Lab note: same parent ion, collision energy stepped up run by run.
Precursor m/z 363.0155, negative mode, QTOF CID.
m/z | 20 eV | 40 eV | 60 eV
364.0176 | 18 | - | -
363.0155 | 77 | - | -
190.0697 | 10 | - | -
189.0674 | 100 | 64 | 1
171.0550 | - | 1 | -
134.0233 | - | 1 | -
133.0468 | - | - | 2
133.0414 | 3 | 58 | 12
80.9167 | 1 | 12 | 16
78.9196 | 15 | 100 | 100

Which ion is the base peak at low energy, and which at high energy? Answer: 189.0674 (C10H9N2O2-) and 78.9196 (Br-), respectively.
adduct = [M-H]-
fragments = 189.0674 C10H9N2O2-, 78.9196 Br-
formula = C16H14BrFN2O2
smiles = CCC(=O)Nc1cccc(NC(=O)c2ccc(F)cc2Br)c1
